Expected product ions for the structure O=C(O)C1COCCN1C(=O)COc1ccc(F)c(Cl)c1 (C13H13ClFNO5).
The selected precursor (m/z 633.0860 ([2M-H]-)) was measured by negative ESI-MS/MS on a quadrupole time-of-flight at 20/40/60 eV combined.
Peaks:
<mzs>144.986 184.981 202.992 316.039</mzs>
<intensities>63 21 18 100</intensities>
